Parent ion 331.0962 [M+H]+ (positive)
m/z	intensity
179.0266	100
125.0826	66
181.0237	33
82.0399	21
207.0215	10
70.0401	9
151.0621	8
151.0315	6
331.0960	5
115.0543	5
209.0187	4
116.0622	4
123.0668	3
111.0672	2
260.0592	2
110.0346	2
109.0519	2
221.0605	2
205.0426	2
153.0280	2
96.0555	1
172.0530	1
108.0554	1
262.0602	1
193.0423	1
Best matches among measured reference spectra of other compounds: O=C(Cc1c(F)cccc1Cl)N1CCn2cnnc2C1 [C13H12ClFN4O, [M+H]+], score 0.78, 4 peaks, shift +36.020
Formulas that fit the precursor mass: C16H15ClN4O2 (+1.7 ppm), C8H20Cl2N8S (-5.9 ppm), C10H20Cl2N4O4 (+8.4 ppm); 83 CHNOPSFCl formulas within 10 ppm
MolecularFormula: C16H15ClN4O2
What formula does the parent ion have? C16H16ClN4O2+
Assign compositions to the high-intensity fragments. 179.0266 C10H8ClO+, 125.0826 C5H9N4+, 82.0399 C3H4N3+
Library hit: 2-(6-chloro-7-methyl-1-benzofuran-3-yl)-1-{5H,6H,7H,8H-[1,2,4]triazolo[4,3-a]pyrazin-7-yl}ethan-1-one
Structure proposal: c1cc2c(CC(=O)N3CCn4cnnc4C3)coc2c(C)c1Cl
MS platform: Bruker timsTOF Pro 2
Which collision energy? 40 eV
Collision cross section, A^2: 167.0
